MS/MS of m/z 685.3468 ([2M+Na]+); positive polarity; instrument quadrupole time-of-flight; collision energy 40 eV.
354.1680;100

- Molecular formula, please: C19H25NO4
